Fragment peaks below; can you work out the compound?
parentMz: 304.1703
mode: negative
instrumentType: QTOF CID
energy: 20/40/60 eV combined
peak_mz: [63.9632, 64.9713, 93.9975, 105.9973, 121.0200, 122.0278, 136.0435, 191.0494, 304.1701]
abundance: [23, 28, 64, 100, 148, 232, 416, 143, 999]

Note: [M-H]- assumed; M = 304.1703 + 1.0073 = 305.1776 Da.
Elemental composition C13H27N3O3S (+0.9 ppm, RDBE 2), picked from 15 formulas within 10 ppm.
Fragment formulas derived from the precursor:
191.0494 C6H11N2O3S-, loss of C7H15N
136.0435 C4H10NO2S-, loss of C9H16N2O
122.0278 C3H8NO2S-, loss of C10H18N2O
121.0200 C3H7NO2S-, loss of C10H19N2O
105.9973 C2H4NO2S-, loss of C11H22N2O
93.9975 CH4NO2S-, loss of C12H22N2O
Portions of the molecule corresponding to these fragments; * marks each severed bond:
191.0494 *C(=O)NCCS(=O)(=O)NC(C)C
136.0435 *CS(=O)(=O)NC(C)C
122.0278 *S(=O)(=O)NC(C)C
121.0200 *S(=O)(=O)NC(C)C
The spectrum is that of 3,4-dimethyl-N-{2-[(propan-2-yl)sulfamoyl]ethyl}piperidine-1-carboxamide, C13H27N3O3S, SMILES CC(C)NS(=O)(=O)CCNC(=O)N1CCC(C)C(C)C1.
